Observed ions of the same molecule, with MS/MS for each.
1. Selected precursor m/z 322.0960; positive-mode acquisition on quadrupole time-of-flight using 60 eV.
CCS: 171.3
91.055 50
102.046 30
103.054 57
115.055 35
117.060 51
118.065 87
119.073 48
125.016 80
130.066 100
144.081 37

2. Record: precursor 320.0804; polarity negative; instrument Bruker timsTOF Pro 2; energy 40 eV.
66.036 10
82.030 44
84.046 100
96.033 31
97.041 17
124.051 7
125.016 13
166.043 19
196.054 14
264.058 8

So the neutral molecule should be 321.0887 from 322.0960 as [M+H]+; 321.0877 from 320.0804 as [M-H]-.
Formula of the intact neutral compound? C15H16ClN3O3. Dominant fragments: from the [M+H]+ precursor, 130.066 C9H8N+, 125.016 C7H6Cl+, 118.065 C8H8N+, 117.060 C8H7N+, 103.054 C8H7+. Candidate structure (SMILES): Cc1cc(NC(=O)N2CCOC(c3ccccc3Cl)C2)no1. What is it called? 2-(2-chlorophenyl)-N-(5-methyl-1,2-oxazol-3-yl)morpholine-4-carboxamide.
